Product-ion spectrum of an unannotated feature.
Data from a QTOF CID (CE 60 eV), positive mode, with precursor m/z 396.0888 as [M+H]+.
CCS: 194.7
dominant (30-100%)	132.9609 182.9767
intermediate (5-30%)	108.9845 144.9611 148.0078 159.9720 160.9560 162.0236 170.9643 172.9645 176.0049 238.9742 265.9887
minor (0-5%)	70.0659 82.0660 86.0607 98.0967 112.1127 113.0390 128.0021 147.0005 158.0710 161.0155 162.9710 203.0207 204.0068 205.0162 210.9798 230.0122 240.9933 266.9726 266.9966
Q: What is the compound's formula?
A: C18H19Cl2N3O3
Q: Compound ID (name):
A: (5S)-4-[6-(2,3-dichlorophenoxy)pyridazine-3-carbonyl]-2,2,5-trimethylmorpholine
Q: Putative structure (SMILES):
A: CC1COC(C)(C)CN1C(=O)c1ccc(Oc2cccc(Cl)c2Cl)nn1
